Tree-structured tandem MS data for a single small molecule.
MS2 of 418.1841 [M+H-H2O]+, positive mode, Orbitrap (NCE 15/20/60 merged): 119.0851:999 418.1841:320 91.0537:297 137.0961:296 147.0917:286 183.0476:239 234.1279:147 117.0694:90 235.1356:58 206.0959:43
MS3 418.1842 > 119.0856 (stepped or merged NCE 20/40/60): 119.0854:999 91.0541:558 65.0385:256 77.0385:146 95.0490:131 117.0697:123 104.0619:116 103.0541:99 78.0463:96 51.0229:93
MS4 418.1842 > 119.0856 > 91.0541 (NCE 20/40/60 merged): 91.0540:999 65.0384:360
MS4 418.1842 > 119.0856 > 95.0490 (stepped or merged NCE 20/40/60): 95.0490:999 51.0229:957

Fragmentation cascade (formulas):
C26H28NO2S+ -(C17H17NO2S)-> C9H11+ -(C2H4)-> C7H7+
{"formula": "C26H29NO3S", "smiles": "O=S(=O)(c1c(C)cc(C)cc1C)N1CCCC1C(O)(c1ccccc1)c1ccccc1"}
